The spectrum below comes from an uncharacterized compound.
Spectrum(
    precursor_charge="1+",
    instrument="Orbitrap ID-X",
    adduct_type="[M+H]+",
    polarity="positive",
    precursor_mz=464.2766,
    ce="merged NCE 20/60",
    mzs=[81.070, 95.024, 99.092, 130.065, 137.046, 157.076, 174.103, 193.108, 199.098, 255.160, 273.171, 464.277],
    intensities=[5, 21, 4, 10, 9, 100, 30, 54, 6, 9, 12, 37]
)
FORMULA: C25H33N7O2
SMILES: N(Cc1ccc(-n2ccnc2)cc1)C(=O)c1cnc(NCCCC)nc1NC1CCC(O)CC1
